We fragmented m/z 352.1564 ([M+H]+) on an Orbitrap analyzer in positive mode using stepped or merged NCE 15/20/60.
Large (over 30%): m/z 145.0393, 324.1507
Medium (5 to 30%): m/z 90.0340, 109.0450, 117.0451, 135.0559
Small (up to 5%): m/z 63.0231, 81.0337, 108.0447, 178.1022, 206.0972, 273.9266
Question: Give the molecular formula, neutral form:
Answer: C19H18FN5O
Question: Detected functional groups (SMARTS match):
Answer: amide, benzene ring, pyrrolidine, aryl fluoride
Question: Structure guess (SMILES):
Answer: n1cn(-c2cccc(C(=O)N3CCCC3Cc3ccc(F)cc3)c2)nn1
